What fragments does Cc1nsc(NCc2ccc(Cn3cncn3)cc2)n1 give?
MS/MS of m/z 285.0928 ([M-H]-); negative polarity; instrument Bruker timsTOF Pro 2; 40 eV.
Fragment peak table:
BIG PEAKS: 68.026 143.061 212.094.
Ion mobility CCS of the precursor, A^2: 174.1
